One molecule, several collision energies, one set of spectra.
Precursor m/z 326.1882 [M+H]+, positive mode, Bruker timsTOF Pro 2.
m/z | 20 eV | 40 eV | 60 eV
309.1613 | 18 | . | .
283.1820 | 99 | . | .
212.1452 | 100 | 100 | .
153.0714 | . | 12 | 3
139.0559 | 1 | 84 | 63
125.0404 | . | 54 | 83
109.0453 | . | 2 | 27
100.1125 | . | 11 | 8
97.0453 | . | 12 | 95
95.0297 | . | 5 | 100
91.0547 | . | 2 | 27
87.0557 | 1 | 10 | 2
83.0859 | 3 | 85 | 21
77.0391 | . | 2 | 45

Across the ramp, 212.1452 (C12H19FNO+) is the base peak at the low end and 95.0297 (C6H4F+) at the high end.
1. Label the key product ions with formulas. 309.1613 C16H22FN2O3+; 283.1820 C15H24FN2O2+; 212.1452 C12H19FNO+; 139.0559 C8H8FO+; 125.0404 C7H6FO+; 109.0453 C7H6F+; 100.1125 C6H14N+; 97.0453 C6H6F+
2. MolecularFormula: C16H24FN3O3
3. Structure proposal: CC(NC(N)=O)C(=O)NC(COc1ccccc1F)C(C)(C)C
4. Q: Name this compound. 2-(carbamoylamino)-N-[1-(2-fluorophenoxy)-3,3-dimethylbutan-2-yl]propanamide
